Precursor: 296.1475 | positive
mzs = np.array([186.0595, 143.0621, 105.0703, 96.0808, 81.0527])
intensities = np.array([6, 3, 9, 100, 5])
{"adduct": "[M+Na]+", "neutral_mass": "273.1590", "formula": "C14H19N5O", "precursor_ion": "C14H19N5NaO+", "fragments": "96.0808 C6H10N+", "rdbe": "8", "name": "5-cyclopropyl-3-({2-[(1H-pyrazol-1-yl)methyl]pyrrolidin-1-yl}methyl)-1,2,4-oxadiazole", "smiles": "c1cnn(CC2CCCN2Cc2noc(C3CC3)n2)c1", "instrument": "Bruker timsTOF Pro 2", "collision_energy": "40 eV", "ccs": "167.4"}
